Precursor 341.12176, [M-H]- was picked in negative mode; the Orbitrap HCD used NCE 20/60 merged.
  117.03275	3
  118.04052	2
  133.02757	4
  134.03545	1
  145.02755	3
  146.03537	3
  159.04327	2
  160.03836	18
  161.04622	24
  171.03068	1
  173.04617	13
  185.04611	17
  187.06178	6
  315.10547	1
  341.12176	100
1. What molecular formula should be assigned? C18H16F2N4O
2. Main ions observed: 187.06178 C9H7N4O-, 185.04611 C9H5N4O-, 173.04617 C8H5N4O-, 161.04622 C7H5N4O-, 160.03836 C7H4N4O-
3. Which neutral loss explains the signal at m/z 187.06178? C9H8F2
4. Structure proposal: O=c1[nH]cnc2c(N3CCC(c4ccc(F)c(F)c4)CC3)nccc12
